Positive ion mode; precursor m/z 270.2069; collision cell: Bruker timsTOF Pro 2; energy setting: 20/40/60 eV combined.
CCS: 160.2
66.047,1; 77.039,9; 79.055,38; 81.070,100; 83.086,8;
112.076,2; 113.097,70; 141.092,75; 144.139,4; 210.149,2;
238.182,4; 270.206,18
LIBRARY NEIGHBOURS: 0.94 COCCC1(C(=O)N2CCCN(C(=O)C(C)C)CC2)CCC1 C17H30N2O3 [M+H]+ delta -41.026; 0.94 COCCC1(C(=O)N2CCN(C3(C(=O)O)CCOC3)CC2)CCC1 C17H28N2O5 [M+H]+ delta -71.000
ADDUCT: [M+H]+
FORMULA: C15H27NO3
NEUTRAL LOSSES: CH4O (methanol) to 238.182
SMILES: COCCC1(C(=O)N(C)CC2CCCCO2)CCC1
